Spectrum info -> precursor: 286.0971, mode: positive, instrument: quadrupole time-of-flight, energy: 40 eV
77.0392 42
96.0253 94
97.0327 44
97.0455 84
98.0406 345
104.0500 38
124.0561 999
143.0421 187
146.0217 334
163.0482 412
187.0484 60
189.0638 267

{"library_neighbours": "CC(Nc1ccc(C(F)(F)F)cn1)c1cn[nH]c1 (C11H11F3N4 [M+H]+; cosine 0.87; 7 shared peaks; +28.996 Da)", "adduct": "[M+H]+", "neutral_mass": "285.0889", "formula": "C13H11F4N3", "name": "N-[1-(5-fluoropyridin-3-yl)ethyl]-5-(trifluoromethyl)pyridin-2-amine", "smiles": "CC(Nc1ccc(C(F)(F)F)cn1)c1cncc(F)c1"}
